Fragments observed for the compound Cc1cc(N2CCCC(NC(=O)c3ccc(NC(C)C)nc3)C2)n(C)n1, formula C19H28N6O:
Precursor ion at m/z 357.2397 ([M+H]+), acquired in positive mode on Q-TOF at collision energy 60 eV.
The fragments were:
over 30%: 121.0402 [C6H5N2O+]. 5 to 30%: 93.0459 [C5H5N2+]; 162.1024 [C9H12N3+]; 163.0870 [C9H11N2O+]. up to 5%: 107.0607 [C6H7N2+]; 110.0722 [C5H8N3+]; 122.0732 [C6H8N3+]; 124.0875 [C6H10N3+]; 163.1099; 204.1126 [C11H14N3O+].
Ion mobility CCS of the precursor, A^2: 190.8
